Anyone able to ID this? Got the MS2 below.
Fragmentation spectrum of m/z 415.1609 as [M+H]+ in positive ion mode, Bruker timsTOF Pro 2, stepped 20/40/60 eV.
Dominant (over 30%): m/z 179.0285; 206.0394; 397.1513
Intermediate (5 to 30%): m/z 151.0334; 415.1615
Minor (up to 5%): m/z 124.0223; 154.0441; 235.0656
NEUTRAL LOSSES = H2O (water) to 397.1513
FORMULA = C21H23FN4O2S
SMILES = CCc1csc(-n2cc(C(=O)N3CCC(O)(Cc4cccc(F)c4)CC3)cn2)n1
